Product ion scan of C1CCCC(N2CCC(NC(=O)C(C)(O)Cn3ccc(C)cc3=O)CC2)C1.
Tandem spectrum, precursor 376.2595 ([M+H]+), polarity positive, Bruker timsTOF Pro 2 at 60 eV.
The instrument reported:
strong (>30%): 110.0605 166.0866
medium (5-30%): 92.0501 176.0711
weak (<5%): 83.0860 84.0814 94.0657 123.0683 124.0760 148.0762 166.1603
CCS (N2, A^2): 190.6
